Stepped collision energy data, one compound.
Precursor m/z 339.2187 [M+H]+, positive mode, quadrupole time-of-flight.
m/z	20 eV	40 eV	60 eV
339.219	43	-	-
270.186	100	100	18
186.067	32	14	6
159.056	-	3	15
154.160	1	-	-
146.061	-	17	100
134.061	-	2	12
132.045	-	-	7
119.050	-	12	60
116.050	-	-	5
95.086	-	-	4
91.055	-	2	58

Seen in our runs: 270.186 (C18H24NO+) tops the low-energy scan, 146.061 (C9H8NO+) tops the high-energy scan.
For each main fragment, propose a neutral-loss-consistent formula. 270.186 C18H24NO+; 186.067 C10H8N3O+; 146.061 C9H8NO+; 134.061 C8H8NO+; 119.050 C8H7O+; 91.055 C7H7+. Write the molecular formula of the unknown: C20H26N4O. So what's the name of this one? 3-{2-[(1H-1,2,4-triazol-1-yl)methyl]benzoyl}-3-azaspiro[5.5]undecane. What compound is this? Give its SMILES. O=C(c1ccccc1Cn1cncn1)N1CCC2(CCCCC2)CC1.
